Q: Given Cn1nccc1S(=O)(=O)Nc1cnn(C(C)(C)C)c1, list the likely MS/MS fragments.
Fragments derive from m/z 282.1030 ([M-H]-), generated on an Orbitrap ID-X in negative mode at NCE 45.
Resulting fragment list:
          m/z (Th)  RelativeIntensity              label
           54.0345                 27
           81.0454                210            C4H5N2-
          145.0075                999         C4H5N2O2S-
          225.0328                227         C7H7N5O2S-
          226.0406                162         C7H8N5O2S-
          282.1037                 49       C11H16N5O2S-
